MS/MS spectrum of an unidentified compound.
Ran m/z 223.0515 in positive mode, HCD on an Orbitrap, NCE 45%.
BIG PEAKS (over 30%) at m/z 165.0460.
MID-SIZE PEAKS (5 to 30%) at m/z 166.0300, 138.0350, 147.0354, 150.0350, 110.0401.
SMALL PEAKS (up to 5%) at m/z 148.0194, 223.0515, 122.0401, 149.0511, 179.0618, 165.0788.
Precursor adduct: [M+H]+
Formula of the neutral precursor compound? C10H7FN2O3
Structure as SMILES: O=C(O)Cn1cnc2ccc(F)cc2c1=O
Name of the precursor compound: 2-(6-fluoro-4-oxo-3,4-dihydroquinazolin-3-yl)acetic acid
